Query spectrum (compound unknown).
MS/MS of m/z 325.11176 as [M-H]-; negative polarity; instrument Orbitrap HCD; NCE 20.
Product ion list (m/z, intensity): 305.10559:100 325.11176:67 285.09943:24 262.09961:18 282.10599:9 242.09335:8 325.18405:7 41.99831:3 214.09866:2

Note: [M-H]- assumed; M = 325.11176 + 1.0073 = 326.1190 Da.
Formula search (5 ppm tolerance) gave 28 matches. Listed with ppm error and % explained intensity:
C14H16F2N4O3 0.0 ppm, 86%
C12H18F4N4S +0.6 ppm, 75%
C14H24F2O2S2 +1.4 ppm, 75%
C11H20ClF5N2O +1.9 ppm, 84%
Fragment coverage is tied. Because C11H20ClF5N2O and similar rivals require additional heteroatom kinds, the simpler C14H16F2N4O3 is chosen (0.0 ppm; RDBE 8).
The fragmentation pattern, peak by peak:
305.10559 C14H14FN4O3-, loss of hydrogen fluoride (FH)
285.09943 C14H13N4O3-, loss of F2H2
282.10599 C13H14F2N3O2-, loss of isocyanic acid (CHNO)
262.09961 C13H13FN3O2-, loss of CH2FNO
242.09335 C13H12N3O2-, loss of CH3F2NO
41.99831 CNO-, loss of C13H15F2N3O2; cyanate
We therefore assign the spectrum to NC(CC(F)F)C(=O)Nc1ccc(C2CC(=O)NC(=O)N2)cc1, a compound of formula C14H16F2N4O3.
